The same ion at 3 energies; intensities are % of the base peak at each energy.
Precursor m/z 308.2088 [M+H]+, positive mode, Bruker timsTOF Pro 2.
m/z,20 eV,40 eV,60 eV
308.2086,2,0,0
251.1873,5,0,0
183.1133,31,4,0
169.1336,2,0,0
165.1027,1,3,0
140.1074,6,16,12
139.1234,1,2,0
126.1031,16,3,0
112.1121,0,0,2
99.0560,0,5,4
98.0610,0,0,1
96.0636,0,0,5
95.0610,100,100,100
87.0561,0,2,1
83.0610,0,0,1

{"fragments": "183.1133 C9H15N2O2+, 140.1074 C8H14NO+, 126.1031 C6H12N3+, 95.0610 C5H7N2+", "formula": "C15H25N5O2", "smiles": "CN(Cc1cnn(C)c1)C(=O)NCCN1CCCCCC1=O"}
